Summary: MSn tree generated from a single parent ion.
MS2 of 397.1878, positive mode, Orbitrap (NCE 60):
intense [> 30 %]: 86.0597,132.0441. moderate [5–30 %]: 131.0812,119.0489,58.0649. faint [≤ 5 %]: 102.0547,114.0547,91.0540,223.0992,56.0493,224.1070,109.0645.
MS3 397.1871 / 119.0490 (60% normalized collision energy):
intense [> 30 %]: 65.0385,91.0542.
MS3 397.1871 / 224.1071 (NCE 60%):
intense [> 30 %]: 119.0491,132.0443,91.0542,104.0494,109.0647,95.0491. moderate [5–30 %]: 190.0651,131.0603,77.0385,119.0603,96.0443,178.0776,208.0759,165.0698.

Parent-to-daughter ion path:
C21H25N4O4+, minus C13H18N4O3 gives C8H7O+
C21H25N4O4+, minus C6H11N3O3 gives C15H14NO+
The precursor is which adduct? [M+H]+
Which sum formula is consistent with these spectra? C21H24N4O4
SMILES: Cc1ccc(C(=O)Nc2cccc(CNC(=O)N3CCOC(C(N)=O)C3)c2)cc1
